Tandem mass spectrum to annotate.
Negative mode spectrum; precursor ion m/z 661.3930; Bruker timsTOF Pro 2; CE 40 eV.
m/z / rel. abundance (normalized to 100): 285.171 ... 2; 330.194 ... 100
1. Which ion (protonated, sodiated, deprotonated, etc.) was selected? [2M-H]-
2. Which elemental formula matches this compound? C17H25N5O2
3. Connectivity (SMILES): NC(=O)CN(CCC1CCCCC1)Cc1cc(=O)n2nccc2[nH]1
